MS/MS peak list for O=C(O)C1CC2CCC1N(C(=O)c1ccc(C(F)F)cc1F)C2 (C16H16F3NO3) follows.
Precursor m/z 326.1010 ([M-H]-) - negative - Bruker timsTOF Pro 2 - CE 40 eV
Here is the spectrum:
High (> 30 %): m/z 145.0269 / 125.0210
Mid (5–30 %): m/z 105.0150
Low (≤ 5 %): m/z 326.1014 / 306.0969 / 168.0272
CCS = 172.9
